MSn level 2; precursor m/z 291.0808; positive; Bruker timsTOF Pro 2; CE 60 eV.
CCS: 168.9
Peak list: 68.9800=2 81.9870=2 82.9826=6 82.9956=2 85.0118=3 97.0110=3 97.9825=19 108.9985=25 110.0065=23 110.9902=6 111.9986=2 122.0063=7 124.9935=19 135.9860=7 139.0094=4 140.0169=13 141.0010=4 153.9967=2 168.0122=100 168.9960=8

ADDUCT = [M+H]+
NEUTRAL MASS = 290.0725
PRECURSOR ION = C14H15N2O3S+
FRAGMENTS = 168.9960 C7H5O3S+; 168.0122 C7H6NO2S+; 140.0169 C6H6NOS+; 135.9860 C6H2NOS+; 97.9825 C4H2OS+
FORMULA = C14H14N2O3S
RDBE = 9
GROUPS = ester; amide; methoxy; pyridine; thiophene
NAME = methyl 5-[ethyl(pyridin-4-yl)carbamoyl]thiophene-2-carboxylate
SMILES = CCN(C(=O)c1ccc(C(=O)OC)s1)c1ccncc1
